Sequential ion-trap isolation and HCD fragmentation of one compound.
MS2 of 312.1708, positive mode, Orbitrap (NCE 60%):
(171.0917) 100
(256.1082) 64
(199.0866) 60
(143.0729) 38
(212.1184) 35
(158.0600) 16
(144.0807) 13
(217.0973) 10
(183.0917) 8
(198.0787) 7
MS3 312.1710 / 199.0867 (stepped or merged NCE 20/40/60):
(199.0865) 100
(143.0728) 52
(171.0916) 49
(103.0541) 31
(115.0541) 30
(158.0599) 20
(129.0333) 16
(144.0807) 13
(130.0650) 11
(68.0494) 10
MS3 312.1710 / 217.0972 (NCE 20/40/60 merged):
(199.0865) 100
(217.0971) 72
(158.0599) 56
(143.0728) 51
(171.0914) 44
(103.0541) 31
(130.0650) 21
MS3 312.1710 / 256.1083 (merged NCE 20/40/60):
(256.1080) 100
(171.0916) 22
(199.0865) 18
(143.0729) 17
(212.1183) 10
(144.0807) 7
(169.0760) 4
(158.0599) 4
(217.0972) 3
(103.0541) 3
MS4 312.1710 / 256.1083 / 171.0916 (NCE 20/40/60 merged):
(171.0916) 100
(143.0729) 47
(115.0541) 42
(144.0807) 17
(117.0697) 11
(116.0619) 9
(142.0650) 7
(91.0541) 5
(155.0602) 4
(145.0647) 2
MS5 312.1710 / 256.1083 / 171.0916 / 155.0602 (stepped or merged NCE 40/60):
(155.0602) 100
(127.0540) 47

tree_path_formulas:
C18H22N3O2+, minus C6H9N gives C12H13N2O2+
C18H22N3O2+, minus C4H8 gives C14H14N3O2+
- The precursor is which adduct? [M+H]+
- MolecularFormula: C18H21N3O2
- Best-matching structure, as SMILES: Cn1c(=O)c2c(-c3ccccc3)n(C(C)(C)C)cc2n(C)c1=O
